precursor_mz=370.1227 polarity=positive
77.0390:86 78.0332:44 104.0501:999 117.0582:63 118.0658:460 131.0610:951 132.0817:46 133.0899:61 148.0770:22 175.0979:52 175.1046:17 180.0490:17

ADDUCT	[M+H]+
FORMULA	C19H19N3O3S
FRAGMENTS	131.0610 C8H7N2+, 118.0658 C8H8N+, 104.0501 C7H6N+
SMILES	CC(=O)N1c2ccc(S(=O)(=O)Nc3ccc4[nH]ccc4c3)cc2CC1C
INSTRUMENT	Bruker timsTOF Pro 2
COLLISION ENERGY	60 eV
CCS	192.1
